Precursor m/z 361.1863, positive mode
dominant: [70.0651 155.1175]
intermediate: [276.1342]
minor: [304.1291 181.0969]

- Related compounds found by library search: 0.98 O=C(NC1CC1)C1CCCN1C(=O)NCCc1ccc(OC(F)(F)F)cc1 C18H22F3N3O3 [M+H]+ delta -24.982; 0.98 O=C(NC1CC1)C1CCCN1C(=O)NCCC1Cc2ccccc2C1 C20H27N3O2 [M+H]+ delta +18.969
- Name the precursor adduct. [M+H]+
- Mass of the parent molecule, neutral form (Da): 360.1798
- Elemental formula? C18H24N4O4
- Fragmentation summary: 276.1342 C14H18N3O3+; 155.1175 C8H15N2O+; 70.0651 C4H8N+
- Please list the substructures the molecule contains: amide; urea; benzene ring; pyrrolidine
- 2D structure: NC(=O)COc1cccc(CNC(=O)N2CCCC2C(=O)NC2CC2)c1
- Instrument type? Orbitrap ID-X, MSn scans merged into one pseudo-MS2
- Collision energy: NCE 15/20/40/60 merged
